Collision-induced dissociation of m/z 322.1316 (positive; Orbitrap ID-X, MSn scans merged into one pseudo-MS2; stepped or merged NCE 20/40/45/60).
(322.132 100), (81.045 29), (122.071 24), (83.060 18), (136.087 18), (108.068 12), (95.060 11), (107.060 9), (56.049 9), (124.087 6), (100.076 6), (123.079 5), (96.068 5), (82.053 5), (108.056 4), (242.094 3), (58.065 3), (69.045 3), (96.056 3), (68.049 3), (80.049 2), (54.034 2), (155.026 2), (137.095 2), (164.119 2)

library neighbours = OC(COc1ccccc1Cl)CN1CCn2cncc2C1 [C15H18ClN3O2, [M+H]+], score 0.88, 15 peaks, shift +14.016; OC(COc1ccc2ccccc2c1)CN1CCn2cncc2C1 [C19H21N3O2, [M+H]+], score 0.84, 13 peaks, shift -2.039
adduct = [M+H]+
neutral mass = 321.1244
candidate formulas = C16H20ClN3O2 (-0.3 ppm), C7H22ClFN7O2P (-0.6 ppm), C10H20F4N3O2P (+4.4 ppm); 20 CHNOPSFCl formulas within 5 ppm
formula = C16H20ClN3O2
fragments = 122.071 C6H8N3+, 83.060 C4H7N2+, 81.045 C4H5N2+
groups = alcohol, tertiary amine, benzene ring, imidazole, aryl chloride
smiles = Cc1ccc(Cl)c(OCC(O)CN2CCn3cncc3C2)c1
